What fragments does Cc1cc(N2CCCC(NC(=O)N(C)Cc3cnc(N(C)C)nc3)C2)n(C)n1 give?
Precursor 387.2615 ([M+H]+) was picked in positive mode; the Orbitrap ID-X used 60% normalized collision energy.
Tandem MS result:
SHORT (<5%): 110.071 119.061 124.087 150.103
MEDIUM (5-30%): 109.076 178.134 221.140
TALL (>30%): 136.087
